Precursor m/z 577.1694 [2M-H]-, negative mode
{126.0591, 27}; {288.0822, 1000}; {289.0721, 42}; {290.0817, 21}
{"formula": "C14H15N3O2S", "smiles": "C1C(=O)N(CC)CC1C(=O)Nc1ccc2scnc2c1", "name": "N-(1,3-benzothiazol-5-yl)-1-ethyl-5-oxopyrrolidine-3-carboxamide", "instrument": "Bruker timsTOF Pro 2", "collision_energy": "40 eV", "ccs": "237.9"}
